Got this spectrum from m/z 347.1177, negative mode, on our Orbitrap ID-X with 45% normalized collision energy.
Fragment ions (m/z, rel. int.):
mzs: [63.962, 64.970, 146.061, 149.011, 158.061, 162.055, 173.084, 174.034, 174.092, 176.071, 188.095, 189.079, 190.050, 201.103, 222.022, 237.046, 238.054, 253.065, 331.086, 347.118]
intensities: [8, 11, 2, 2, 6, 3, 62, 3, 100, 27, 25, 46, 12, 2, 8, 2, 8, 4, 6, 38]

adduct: [M-H]-
neutral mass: 348.1256
formula: C16H20N4O3S
smiles: C1(=O)CC(C)(C)c2cc(S(=O)(=O)NCc3ccn(C)n3)ccc2N1
